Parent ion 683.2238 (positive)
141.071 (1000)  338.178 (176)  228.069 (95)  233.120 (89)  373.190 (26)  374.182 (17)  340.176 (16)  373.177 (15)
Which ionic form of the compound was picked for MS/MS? [2M+H]+
Assigned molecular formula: C19H19NO3S
Precursor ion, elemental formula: C38H39N2O6S2+
Which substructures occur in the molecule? sulfone; alcohol; aniline nitrogen; benzene ring
Top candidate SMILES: O=S(=O)(CCO)c1ccc(NCc2ccc3ccccc3c2)cc1
Which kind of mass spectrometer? Bruker timsTOF Pro 2
Energy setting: 40 eV
Collision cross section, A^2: 261.9
